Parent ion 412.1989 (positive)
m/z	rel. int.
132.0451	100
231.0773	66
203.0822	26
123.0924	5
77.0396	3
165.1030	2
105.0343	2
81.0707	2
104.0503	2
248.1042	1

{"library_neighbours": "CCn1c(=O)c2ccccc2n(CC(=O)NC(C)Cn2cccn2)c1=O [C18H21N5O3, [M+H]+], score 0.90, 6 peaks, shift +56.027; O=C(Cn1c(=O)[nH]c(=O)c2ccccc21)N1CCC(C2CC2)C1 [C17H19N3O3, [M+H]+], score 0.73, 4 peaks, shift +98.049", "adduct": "[M+H]+", "formula": "C21H25N5O4", "precursor_ion": "C21H26N5O4+", "fragments": "231.0773 C12H11N2O3+; 203.0822 C11H11N2O2+; 132.0451 C8H6NO+; 123.0924 C7H11N2+", "diagnostic_ions": "77.0396 = phenyl", "smiles": "Cc1nc(C2(NC(=O)Cn3c(=O)n(CC)c(=O)c4ccccc43)CCCCC2)no1", "instrument": "Bruker timsTOF Pro 2", "collision_energy": "20/40/60 eV combined", "ccs": "194.5"}
